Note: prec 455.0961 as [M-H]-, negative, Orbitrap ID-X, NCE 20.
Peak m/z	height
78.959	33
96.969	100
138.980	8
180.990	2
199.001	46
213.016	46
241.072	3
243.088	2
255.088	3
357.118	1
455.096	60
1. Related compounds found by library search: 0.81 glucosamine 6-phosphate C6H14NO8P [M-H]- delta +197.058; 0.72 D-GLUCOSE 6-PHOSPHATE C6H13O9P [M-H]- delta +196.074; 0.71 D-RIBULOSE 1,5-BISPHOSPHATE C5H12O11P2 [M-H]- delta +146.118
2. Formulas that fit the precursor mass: C17H21N4O9P (-2.7 ppm), C12H19ClF2N10O3S (+3.3 ppm), C22H21ClF4N2S (-3.6 ppm), C16H22ClN8O2PS (+4.6 ppm); 182 CHNOPSFCl formulas within 5 ppm
3. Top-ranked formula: C17H21N4O9P
4. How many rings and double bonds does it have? 10
5. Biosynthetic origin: Alkaloids / Pseudoalkaloids
6. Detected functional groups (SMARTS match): alcohol; phosphate; benzene ring; pyrimidine
7. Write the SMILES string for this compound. Cc1cc2nc3c(=O)[nH]c(=O)nc-3n(CC(O)C(O)C(O)COP(=O)(O)O)c2cc1C
8. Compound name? flavin mononucleotide
